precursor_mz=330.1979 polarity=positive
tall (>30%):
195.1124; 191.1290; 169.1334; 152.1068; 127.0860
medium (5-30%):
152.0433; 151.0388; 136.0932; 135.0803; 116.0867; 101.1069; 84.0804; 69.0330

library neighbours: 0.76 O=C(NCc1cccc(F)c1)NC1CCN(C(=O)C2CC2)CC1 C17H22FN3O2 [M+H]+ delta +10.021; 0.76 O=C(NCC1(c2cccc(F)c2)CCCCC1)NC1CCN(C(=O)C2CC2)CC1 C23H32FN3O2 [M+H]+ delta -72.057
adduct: [M+H]+
candidate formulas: C21H28ClN (-1.2 ppm), C10H27N5O7 (-1.3 ppm), C16H25F2N3O2 (-2.6 ppm), C11H28FN5O3S (+2.8 ppm), C18H29ClFNO (-4.7 ppm); 12 CHNOPSFCl formulas within 5 ppm
formula: C16H25F2N3O2
fragments: 195.1124 C10H15N2O2+; 169.1334 C9H17N2O+; 152.1068 C9H14NO+; 136.0932 C6H12F2N+; 127.0860 C6H11N2O+; 116.0867 C6H11FN+; 84.0804 C5H10N+; 69.0330 C4H5O+
groups: amide, urea, piperidine
smiles: O=C(NC1CCN(C(=O)C2CC2)CC1)NC1CCC(F)(F)CC1
instrument: Orbitrap ID-X
collision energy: 30% (normalized)
